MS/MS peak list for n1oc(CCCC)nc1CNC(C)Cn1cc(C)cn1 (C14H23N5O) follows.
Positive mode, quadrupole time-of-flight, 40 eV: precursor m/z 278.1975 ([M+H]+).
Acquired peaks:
68.0501 Th, 6 <C4H6N+> / 70.0655 Th, 100 <C4H8N+> / 71.0611 Th, 3 <C3H7N2+> / 83.0606 Th, 33 <C4H7N2+> / 84.0812 Th, 7 / 85.0658 Th, 4 / 85.0763 Th, 8 <C4H9N2+> / 95.0611 Th, 45 <C5H7N2+> / 112.0878 Th, 18 <C5H10N3+> / 123.0927 Th, 53 <C7H11N2+> / 141.1027 Th, 2 <C7H13N2O+> / 152.1192 Th, 19 <C8H14N3+>
